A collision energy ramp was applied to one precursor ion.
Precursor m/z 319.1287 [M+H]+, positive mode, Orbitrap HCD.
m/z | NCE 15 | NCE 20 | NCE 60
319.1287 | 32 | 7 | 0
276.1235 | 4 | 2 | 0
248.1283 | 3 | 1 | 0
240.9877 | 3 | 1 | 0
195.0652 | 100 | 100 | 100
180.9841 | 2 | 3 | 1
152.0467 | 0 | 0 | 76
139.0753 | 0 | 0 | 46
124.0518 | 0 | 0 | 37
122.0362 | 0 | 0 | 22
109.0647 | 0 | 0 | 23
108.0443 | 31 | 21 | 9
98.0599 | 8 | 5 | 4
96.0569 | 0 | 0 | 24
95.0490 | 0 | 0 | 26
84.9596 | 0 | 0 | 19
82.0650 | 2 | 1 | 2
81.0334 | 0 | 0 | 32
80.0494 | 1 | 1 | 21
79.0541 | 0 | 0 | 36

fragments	195.0652 C10H11O4+, 152.0467 C8H8O3+, 139.0753 C8H11O2+, 124.0518 C7H8O2+, 122.0362 C7H6O2+, 109.0647 C7H9O+, 108.0443 C6H6NO+, 80.0494 C5H6N+
formula	C16H18N2O5
smiles	COc1cc(C(=O)Nc2onc3c2CCC3)cc(OC)c1OC
